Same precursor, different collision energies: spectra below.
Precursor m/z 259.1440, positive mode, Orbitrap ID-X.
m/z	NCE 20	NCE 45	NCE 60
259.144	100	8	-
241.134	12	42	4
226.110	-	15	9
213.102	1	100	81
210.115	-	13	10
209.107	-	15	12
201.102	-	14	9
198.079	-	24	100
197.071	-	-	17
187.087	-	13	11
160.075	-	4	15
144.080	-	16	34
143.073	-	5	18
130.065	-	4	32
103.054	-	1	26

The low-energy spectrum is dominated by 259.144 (C15H19N2O2+), the high-energy spectrum by 198.079 (C12H10N2O+).
Adduct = [M+H]+
Fragments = 241.134 C15H17N2O+, 226.110 C14H14N2O+, 213.102 C13H13N2O+, 210.115 C14H14N2+, 209.107 C14H13N2+, 201.102 C12H13N2O+, 198.079 C12H10N2O+, 197.071 C12H9N2O+
Formula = C15H18N2O2
Smiles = COc1cccc2c(N3CCCC(O)C3)nccc12
